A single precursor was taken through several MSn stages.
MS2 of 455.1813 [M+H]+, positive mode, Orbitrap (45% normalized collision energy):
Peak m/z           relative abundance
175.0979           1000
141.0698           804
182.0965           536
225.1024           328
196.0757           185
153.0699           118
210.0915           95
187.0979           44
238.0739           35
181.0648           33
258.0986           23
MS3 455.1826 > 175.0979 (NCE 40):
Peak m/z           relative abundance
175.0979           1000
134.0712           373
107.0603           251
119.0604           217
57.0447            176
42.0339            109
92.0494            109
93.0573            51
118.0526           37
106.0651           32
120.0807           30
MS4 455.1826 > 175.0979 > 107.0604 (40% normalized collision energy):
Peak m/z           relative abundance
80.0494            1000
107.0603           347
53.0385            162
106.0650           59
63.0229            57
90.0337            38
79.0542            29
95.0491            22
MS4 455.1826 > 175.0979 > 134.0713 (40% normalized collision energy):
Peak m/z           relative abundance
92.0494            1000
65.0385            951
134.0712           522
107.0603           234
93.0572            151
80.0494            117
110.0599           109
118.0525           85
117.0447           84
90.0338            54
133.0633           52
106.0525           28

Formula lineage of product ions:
C25H23N6O3+ -(C16H12N2O3)-> C9H11N4+ -(C2H3N)-> C7H8N3+
1. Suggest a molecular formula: C25H22N6O3
2. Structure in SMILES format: Cc1nc(-c2ccc(NC(=O)CN3C(=O)NC(C)(c4ccc5ccccc5c4)C3=O)cc2)n[nH]1
